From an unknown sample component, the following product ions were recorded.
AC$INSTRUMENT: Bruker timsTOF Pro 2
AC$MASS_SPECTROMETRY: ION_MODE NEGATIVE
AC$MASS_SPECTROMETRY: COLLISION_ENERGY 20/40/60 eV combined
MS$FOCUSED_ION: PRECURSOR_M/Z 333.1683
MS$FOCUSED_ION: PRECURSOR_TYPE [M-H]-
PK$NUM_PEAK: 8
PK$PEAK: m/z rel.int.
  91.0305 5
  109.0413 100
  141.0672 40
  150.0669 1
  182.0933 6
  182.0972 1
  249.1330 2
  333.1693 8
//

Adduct [M-H]- -> M = 333.1683 + 1.0073 = 334.1756 Da
Of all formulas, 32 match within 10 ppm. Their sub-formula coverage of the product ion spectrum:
C15H22N6O3 +0.7 ppm, 100%
C12H23FN6O4 -2.7 ppm, 100%
C16H31O3PS +7.3 ppm, 100%
C13H21F3N6O +8.0 ppm, 99%
Candidate C15H22N6O3 preferred (+0.7 ppm, RDBE 8); candidates such as C12H23FN6O4 achieve the same coverage only with more heteroatom kinds.
Identify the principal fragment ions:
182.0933 C8H12N3O2-, loss of C7H9N3O
141.0672 C6H9N2O2-, loss of C9H12N4O
109.0413 C5H5N2O-, loss of C10H16N4O2
91.0305 C5H3N2-, loss of C10H18N4O3
Structure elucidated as n1(C)nc(CC)cc1NC(=O)N1CC(OC)CC1c1nc(C)no1; its formula is C15H22N6O3.
